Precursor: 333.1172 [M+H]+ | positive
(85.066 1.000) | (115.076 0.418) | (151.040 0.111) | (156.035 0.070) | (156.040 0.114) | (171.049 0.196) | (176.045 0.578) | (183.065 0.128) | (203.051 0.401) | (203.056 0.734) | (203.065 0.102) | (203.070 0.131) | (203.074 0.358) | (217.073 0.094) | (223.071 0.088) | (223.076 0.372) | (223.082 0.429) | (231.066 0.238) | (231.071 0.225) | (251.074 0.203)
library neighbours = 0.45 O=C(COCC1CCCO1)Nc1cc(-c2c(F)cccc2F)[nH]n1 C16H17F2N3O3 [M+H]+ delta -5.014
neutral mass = 332.1096
formula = C13H15F3N4O3
fragments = 203.056 C9H7N4O2+, 176.045 C8H6N3O2+, 85.066 C5H9O+
smiles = C(F)(F)(F)c1nn(C)cc1-c1noc(C2(OC)CCOCC2)n1
name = 5-(4-methoxyoxan-4-yl)-3-[1-methyl-3-(trifluoromethyl)-1H-pyrazol-4-yl]-1,2,4-oxadiazole
instrument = Bruker timsTOF Pro 2
collision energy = 40 eV
ccs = 166.4
